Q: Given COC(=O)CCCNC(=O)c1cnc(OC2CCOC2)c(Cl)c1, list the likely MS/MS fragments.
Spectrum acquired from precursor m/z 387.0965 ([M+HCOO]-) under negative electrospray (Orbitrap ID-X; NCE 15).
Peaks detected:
[341.092, 100] <C15H18ClN2O5->; [44.998, 75] <CHO2->; [309.066, 69] <C14H14ClN2O4->; [84.045, 12] <C4H6NO->.
